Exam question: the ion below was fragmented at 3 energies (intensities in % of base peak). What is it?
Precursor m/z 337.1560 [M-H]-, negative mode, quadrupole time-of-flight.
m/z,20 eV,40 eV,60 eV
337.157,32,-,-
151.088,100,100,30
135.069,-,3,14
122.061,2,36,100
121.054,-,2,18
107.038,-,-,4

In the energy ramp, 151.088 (C8H11N2O-) starts as the base peak and 122.061 (C7H8NO-) ends as it.
Question: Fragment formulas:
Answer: 151.088 C8H11N2O-, 135.069 C8H9NO-, 122.061 C7H8NO-, 121.054 C7H7NO-
Question: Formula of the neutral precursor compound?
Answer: C20H22N2O3
Question: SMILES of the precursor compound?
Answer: Cc1cc2occ(CC(=O)NCc3[nH]cc(C)c(=O)c3C)c2cc1C
